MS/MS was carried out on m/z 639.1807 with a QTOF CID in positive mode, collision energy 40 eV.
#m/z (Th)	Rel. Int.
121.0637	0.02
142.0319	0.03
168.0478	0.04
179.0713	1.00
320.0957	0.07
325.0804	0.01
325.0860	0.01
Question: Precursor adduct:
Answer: [2M+H]+
Question: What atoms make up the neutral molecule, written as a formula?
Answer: C16H17NO4S
Question: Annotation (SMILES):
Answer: CC(NC(=O)Cc1ccsc1)c1ccc(OCC(=O)O)cc1
